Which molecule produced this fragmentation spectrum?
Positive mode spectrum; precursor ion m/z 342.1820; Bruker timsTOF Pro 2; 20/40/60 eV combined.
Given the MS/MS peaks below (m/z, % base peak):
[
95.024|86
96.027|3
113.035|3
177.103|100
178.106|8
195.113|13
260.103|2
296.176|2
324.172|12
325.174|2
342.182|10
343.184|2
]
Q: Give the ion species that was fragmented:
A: [M+H]+
Q: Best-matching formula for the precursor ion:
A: C19H24N3O3+
Q: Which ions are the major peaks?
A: 324.172 C19H22N3O2+; 177.103 C10H13N2O+; 95.024 C4H3N2O+
Q: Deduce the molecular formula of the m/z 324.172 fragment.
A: C19H22N3O2+
Q: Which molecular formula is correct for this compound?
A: C19H23N3O3
Q: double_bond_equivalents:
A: 10
Q: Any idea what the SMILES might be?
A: O=C(NCC(C(=O)O)c1ccccc1)c1cnn(C2CCCCC2)c1
